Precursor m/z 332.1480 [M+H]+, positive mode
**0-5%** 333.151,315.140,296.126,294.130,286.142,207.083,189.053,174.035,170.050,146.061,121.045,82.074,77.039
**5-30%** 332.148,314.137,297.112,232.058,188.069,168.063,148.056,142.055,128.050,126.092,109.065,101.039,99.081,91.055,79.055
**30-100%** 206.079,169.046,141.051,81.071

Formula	C16H20F3NO3
Smiles	O=C(NC(CO)c1ccccc1C(F)(F)F)C1(O)CCCCC1
Instrument	Bruker timsTOF Pro 2
Collision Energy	stepped 20/40/60 eV
Ccs	173.6
